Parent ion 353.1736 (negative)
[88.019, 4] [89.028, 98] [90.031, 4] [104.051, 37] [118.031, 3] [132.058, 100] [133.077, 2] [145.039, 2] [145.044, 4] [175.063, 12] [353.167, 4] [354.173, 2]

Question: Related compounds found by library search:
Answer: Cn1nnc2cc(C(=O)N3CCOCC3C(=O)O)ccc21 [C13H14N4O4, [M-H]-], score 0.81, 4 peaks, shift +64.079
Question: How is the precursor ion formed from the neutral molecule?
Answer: [M-H]-
Question: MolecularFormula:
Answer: C18H22N6O2
Question: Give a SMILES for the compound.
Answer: Cn1nccc1C1OCCCC1CNC(=O)c1ccc2nnn(C)c2c1
Question: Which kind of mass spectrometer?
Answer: Bruker timsTOF Pro 2
Question: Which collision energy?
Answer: 40 eV
Question: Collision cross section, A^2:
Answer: 190.3
